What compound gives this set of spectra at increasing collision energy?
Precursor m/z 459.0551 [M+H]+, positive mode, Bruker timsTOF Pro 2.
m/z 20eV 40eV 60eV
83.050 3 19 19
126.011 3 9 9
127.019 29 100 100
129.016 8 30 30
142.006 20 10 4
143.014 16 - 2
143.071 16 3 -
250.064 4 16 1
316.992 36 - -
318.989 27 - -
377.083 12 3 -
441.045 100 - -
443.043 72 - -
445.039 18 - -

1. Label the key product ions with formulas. 441.045 C19H19Cl2N2O4S+; 316.992 C12H11Cl2N2O2S+; 250.064 C13H13ClNO2+; 143.071 C7H11O3+; 83.050 C5H7O+
2. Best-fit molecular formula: C19H20Cl2N2O5S
3. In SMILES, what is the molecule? CC(C)(CC(=O)O)CC(=O)Nc1ccc(Cl)c(S(=O)(=O)Nc2cccc(Cl)c2)c1
